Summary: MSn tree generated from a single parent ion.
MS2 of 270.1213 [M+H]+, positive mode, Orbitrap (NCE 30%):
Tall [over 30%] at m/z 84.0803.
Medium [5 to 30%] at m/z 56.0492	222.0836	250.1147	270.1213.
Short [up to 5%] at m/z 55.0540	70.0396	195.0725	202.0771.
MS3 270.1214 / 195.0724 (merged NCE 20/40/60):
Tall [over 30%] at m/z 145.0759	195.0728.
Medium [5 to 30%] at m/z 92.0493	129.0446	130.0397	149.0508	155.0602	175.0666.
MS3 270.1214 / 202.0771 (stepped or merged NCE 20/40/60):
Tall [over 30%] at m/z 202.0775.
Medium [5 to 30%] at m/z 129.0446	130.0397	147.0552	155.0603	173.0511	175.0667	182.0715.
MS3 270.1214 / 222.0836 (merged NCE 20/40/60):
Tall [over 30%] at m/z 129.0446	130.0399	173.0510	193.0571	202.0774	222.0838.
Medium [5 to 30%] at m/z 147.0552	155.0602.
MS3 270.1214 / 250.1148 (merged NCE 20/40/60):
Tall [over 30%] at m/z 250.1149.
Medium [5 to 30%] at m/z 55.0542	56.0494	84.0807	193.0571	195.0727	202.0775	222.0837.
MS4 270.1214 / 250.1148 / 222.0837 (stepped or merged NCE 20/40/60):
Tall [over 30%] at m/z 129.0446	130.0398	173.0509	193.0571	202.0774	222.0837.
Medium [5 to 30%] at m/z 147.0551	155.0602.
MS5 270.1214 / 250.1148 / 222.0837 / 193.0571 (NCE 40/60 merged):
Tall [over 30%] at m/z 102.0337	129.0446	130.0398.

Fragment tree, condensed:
C13H15F3N3+, minus C3H6FN gives C10H9F2N2+
C13H15F3N3+, minus C2H6F2 gives C11H9FN3+
C13H15F3N3+, minus C2H5F gives C11H10F2N3+
C13H15F3N3+, minus FH gives C13H14F2N3+, minus C2H4 gives C11H10F2N3+, minus CH3N gives C10H7F2N2+
Question: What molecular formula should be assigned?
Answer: C13H14F3N3
Question: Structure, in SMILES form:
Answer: FC(F)(F)c1nc2ccccc2n1C1CCNCC1
